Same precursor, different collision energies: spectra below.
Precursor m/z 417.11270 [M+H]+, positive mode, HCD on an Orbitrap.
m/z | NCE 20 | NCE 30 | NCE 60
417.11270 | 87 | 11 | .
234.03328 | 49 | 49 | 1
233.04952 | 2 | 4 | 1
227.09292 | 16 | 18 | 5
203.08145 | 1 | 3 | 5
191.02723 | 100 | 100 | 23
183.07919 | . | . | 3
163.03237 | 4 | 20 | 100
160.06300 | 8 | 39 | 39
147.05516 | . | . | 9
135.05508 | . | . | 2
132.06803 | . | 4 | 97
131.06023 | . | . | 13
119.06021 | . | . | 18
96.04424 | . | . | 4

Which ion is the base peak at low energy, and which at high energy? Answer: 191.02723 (C9H7N2OS+) and 163.03237 (C8H7N2S+), respectively.
Q: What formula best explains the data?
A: C21H16N6O2S
Q: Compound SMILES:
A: c1cc(C)ccc1-c1cc2c(=O)[nH]nc(SCc3cc(=O)n4ccccc4n3)n2n1
